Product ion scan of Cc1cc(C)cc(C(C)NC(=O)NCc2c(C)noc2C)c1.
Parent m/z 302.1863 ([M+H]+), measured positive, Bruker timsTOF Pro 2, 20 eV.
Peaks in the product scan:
98.061 : 32 (C5H8NO+)
110.061 : 2 (C6H8NO+)
133.102 : 100 (C10H13+)
170.093 : 5 (C7H12N3O2+)
205.135 : 11 (C12H17N2O+)
302.187 : 8 (C17H24N3O2+)
